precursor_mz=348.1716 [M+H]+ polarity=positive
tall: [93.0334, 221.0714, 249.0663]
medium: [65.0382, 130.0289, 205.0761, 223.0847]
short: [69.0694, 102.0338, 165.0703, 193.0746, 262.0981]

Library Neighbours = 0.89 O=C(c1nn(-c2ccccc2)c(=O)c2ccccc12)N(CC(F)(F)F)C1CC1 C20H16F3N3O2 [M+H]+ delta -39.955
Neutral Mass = 347.1634
Formula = C21H21N3O2
Fragments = 249.0663 C15H9N2O2+; 221.0714 C14H9N2O+; 93.0334 C6H5O+
Smiles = c1ccc2c(=O)n(-c3ccccc3)nc(C(=O)N(C)C3CCCC3)c2c1
Instrument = Bruker timsTOF Pro 2
Collision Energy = 40 eV
Ccs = 183.9
